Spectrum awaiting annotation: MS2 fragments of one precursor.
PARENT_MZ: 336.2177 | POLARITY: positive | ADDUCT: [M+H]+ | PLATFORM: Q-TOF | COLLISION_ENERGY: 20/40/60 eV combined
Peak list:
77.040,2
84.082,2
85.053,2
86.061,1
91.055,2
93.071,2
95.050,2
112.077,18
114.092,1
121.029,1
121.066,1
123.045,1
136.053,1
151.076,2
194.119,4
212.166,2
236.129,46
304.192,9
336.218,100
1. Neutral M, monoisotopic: 335.2097
2. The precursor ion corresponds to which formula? C19H30NO4+
3. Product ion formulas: 304.192 C18H26NO3+; 236.129 C13H18NO3+; 112.077 C6H10NO+
4. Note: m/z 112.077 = C6H10NO+
5. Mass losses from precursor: CH4O (methanol) to 304.192
6. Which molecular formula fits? C19H29NO4
7. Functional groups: methoxy; tertiary amine; benzene ring; morpholine
8. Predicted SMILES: COc1ccccc1OCCN1CCOCC1C1CCCC1OC
